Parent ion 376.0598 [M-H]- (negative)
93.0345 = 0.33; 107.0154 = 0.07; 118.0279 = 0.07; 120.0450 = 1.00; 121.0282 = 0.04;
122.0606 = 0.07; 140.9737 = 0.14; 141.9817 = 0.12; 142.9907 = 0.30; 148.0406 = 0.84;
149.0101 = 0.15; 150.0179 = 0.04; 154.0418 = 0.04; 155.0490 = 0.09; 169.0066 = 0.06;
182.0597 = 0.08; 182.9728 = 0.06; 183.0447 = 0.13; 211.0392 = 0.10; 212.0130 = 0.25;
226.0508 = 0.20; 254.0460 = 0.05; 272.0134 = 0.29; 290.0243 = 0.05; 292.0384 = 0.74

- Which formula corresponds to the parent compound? C18H16ClNO6
- Fragment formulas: 292.0384 C14H11ClNO4-; 272.0134 C14H7ClNO3-; 212.0130 C9H7ClNO3-; 148.0406 C8H6NO2-; 142.9907 C6H4ClO2-; 140.9737 C6H2ClO2-; 120.0450 C7H6NO-; 93.0345 C6H5O-
- Identify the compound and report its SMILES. O=C(O)COc1cccc(CNC(=O)c2cc(Cl)c3c(c2)OCCO3)c1
- Instrument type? Bruker timsTOF Pro 2
- Energy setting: 60 eV
- CCS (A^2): 188.4
